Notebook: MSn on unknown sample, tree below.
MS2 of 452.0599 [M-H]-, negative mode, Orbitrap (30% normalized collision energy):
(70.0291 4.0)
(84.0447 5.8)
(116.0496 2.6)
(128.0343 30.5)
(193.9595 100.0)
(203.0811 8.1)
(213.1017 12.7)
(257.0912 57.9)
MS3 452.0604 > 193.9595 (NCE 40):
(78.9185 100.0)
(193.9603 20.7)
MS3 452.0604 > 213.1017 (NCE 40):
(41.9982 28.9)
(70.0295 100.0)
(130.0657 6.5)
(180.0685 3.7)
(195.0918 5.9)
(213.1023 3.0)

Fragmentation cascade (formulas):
C22H19BrN3O3- -(C9H6BrNO2)-> C13H13N2O-
What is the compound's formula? C22H20BrN3O3. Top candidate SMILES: O=C(CCn1ccc2ccc(Br)cc21)NC(Cc1c[nH]c2ccccc12)C(=O)O.
